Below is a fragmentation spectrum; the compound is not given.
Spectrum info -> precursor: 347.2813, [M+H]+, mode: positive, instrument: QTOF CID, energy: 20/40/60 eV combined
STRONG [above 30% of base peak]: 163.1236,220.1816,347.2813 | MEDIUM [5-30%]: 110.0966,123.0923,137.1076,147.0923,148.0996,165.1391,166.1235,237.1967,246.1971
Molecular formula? C20H34N4O
Title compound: 2,2-dimethyl-1-{4-[2-(1,3,5-trimethyl-1H-pyrazol-4-yl)pyrrolidin-1-yl]piperidin-1-yl}propan-1-one
Canonical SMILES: CC(C)(C)C(=O)N1CCC(N2CCCC2c2c(C)nn(C)c2C)CC1
